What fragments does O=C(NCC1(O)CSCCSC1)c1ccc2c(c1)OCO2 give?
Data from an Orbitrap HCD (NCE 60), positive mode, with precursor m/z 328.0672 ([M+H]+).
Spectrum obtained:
strong (>30%): 149.023 [C8H5O3+]
medium (5-30%): 99.026 [C5H7S+] 145.014 [C6H9S2+]
weak (<5%): 65.038 [C5H5+] 85.010 [C4H5S+] 111.026 [C6H7S+] 116.982 [C4H5S2+] 121.028 [C7H5O2+] 139.039
